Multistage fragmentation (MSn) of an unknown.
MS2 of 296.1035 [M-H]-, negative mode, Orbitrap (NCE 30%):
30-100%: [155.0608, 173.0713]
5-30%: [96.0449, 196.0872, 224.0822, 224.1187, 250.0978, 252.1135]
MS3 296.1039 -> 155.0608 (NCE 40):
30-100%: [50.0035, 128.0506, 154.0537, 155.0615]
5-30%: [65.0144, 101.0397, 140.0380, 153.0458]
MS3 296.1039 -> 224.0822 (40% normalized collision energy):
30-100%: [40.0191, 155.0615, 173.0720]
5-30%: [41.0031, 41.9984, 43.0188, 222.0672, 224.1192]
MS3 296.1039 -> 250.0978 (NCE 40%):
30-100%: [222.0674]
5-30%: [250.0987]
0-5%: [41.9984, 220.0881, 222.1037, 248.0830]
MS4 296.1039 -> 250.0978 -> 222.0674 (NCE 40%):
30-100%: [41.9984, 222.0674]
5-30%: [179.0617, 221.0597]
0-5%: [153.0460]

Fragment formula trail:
C16H14N3O3- -(C6H7NO3)-> C10H7N2-
C16H14N3O3- -(C3H4O2)-> C13H10N3O-
C16H14N3O3- -(CH2O2)-> C15H12N3O- -(C2H4)-> C13H8N3O-
{"formula": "C16H15N3O3", "smiles": "O=C(O)C1CCCN1C(=O)c1ccc(-c2cncnc2)cc1"}
